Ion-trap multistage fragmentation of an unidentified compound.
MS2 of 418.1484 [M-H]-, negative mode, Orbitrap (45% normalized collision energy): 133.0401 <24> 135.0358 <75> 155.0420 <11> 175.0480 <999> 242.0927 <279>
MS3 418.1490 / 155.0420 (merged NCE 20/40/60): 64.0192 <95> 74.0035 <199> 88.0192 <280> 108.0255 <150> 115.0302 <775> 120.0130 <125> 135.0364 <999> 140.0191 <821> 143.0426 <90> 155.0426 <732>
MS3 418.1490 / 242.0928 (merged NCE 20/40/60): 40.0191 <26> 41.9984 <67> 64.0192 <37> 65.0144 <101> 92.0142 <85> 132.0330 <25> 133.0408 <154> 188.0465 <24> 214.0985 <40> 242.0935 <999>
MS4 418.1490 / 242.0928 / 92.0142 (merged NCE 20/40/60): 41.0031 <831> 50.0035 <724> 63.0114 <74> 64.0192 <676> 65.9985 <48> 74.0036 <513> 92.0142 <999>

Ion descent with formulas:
C20H19F3N5O2-, minus C13H14FN3O2 gives C7H5F2N2-
C20H19F3N5O2-, minus C7H7F3N2 gives C13H12N3O2-
Formula	C20H20F3N5O2
Smiles	c1(N(C)C2CCCN(C(=O)c3cc(-c4ccco4)[nH]n3)C2)ncccc1C(F)(F)F
